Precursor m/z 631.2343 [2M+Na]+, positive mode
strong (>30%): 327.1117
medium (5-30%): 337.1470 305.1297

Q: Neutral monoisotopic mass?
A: 304.1223
Q: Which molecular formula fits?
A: C16H17FN2O3
Q: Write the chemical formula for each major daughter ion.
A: 327.1117 C16H17FN2NaO3+
Q: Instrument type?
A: Bruker timsTOF Pro 2
Q: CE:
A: 20 eV
Q: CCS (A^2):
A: 242.3
